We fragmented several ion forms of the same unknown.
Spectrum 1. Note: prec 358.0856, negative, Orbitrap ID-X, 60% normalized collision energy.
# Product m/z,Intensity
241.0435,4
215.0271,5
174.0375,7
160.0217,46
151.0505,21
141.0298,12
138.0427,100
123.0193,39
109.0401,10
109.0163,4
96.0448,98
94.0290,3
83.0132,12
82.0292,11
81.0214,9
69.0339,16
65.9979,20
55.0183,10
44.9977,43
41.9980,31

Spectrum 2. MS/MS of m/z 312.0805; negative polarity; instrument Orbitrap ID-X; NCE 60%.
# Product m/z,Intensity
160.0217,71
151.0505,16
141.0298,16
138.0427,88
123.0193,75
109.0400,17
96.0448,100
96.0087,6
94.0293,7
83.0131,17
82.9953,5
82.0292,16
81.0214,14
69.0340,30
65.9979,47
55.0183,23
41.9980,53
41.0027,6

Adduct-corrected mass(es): 313.0874 from 358.0856 as [M+HCOO]-; 313.0878 from 312.0805 as [M-H]-.
Which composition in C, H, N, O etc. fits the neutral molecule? C16H15N3O2S
Interpreted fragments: from the [M+HCOO]- precursor, 160.0217 C9H6NS-; 138.0427 C6H6N2O2-; 123.0193 C5H3N2O2-; 96.0448 C5H6NO-; 41.9980 CNO-
Structure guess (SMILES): Cc1noc(C)c1C(=O)NCc1ccnc(-c2cccs2)c1
